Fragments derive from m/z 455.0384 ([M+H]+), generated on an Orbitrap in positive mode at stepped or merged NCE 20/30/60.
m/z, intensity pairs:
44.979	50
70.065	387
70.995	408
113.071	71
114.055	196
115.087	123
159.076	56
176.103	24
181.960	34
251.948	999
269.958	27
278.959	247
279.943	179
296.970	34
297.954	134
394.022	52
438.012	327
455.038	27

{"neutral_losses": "H3N (ammonia) to 438.012", "formula": "C17H19BrN4O4S", "smiles": "NC(=O)NCCCC(NC(=O)Cc1csc(-c2cccc(Br)c2)n1)C(=O)O"}
